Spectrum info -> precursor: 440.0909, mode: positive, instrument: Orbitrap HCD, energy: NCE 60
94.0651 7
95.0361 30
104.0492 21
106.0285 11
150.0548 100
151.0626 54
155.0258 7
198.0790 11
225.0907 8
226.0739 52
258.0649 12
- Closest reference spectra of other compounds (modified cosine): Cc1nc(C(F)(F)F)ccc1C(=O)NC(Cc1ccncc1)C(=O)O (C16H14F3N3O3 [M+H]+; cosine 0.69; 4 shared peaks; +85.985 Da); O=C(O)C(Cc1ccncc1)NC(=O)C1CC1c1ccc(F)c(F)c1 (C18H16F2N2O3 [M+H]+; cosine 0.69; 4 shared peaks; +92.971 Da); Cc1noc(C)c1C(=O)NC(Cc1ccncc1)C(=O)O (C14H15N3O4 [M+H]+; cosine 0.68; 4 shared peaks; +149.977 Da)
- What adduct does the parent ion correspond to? [M+H]+
- What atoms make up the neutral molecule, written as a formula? C21H17N3O6S
- What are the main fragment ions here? 151.0626 C8H9NO2+; 150.0548 C8H8NO2+; 95.0361 C5H5NO+
- Please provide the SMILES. CN1C(=O)c2cc(S(=O)(=O)Nc3ccc4c(c3)OCCO4)ccc2Oc2cccnc21
